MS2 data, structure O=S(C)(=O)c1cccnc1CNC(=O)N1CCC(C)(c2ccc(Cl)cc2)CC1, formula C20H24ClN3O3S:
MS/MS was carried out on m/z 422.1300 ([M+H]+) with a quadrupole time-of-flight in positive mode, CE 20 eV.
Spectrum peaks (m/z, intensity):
422.130=424 "C20H25ClN3O3S+"
236.084=51 "C13H15ClNO+"
213.033=950 "C8H9N2O3S+"
210.105=999 "C12H17ClN+"
Ion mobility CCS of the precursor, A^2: 195.9
